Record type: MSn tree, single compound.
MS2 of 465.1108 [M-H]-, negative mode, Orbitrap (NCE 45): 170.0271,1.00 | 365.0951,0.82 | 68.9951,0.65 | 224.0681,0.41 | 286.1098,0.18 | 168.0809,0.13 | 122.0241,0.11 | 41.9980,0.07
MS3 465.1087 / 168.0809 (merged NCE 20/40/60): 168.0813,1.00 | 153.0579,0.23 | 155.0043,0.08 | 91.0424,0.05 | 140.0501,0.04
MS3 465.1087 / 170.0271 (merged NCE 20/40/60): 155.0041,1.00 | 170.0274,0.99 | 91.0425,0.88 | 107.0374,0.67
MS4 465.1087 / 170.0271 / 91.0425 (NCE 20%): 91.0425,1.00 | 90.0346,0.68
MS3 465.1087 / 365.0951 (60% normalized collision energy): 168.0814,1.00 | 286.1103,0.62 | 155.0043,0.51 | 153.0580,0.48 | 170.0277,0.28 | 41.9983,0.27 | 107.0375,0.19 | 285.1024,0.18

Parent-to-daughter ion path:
C22H20F3N2O4S-, minus C10H10F3NO4S gives C12H10N-
Neutral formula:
C22H21F3N2O4S
Structure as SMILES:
n1(CCO)cc(C(=O)Nc2ccc(S(C)(=O)=O)cc2)c(C)c1-c1ccccc1C(F)(F)F
What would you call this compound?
Esaxerenone
